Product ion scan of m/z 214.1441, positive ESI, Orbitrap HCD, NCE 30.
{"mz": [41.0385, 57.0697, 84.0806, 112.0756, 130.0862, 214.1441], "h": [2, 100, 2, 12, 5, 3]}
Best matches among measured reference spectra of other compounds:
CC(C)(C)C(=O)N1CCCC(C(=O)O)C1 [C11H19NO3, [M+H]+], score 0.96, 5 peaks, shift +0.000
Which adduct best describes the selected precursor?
[M+H]+
Which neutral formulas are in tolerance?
C11H19NO3 (+1.5 ppm)
So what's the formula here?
C11H19NO3
Deduce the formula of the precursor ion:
C11H20NO3+
What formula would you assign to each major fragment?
130.0862 C6H12NO2+; 112.0756 C6H10NO+; 57.0697 C4H9+
What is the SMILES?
CC(C)(C)C(=O)N1CCC(C(=O)O)CC1
